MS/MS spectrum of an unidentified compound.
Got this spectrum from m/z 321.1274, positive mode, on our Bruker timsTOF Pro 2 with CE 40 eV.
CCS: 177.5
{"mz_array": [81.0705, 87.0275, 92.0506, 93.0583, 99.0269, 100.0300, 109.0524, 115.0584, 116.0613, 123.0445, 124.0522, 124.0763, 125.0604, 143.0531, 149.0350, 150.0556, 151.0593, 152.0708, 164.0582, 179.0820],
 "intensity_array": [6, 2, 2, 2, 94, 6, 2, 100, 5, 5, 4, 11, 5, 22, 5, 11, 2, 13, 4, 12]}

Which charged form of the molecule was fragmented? [M+H]+
Molecular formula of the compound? C16H20N2O3S
Translate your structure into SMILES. COc1ccc(-c2noc(CC3CCSCC3)n2)c(OC)c1
